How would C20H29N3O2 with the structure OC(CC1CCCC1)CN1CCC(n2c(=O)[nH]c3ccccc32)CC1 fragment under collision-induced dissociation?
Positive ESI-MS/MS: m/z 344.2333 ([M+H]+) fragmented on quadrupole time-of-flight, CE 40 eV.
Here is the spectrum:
98.097/110 [C6H12N+] | 138.128/84 [C9H16N+] | 173.072/926 [C10H9N2O+] | 187.088/800 [C11H11N2O+] | 192.176/473 [C13H22N+] | 201.103/1000 [C12H13N2O+] | 208.170/142 [C13H22NO+] | 210.186/611 [C13H24NO+] | 218.129/73 [C12H16N3O+] | 230.130/232 [C13H16N3O+] | 326.223/963 [C20H28N3O+] | 344.234/470 [C20H30N3O2+]
Collision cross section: 189.1
